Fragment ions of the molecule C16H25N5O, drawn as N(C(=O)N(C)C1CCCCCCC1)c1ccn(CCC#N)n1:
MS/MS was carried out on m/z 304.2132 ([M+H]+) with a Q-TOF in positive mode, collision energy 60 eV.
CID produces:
69.0700	17	C5H9+
79.0296	6	C4H3N2+
82.0400	22	C3H4N3+
84.0562	83	C3H6N3+
96.0560	39	C4H6N3+
110.0357	100	C4H4N3O+
122.0345	7	C5H4N3O+
123.0659	5	C5H7N4+
Collision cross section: 179.9
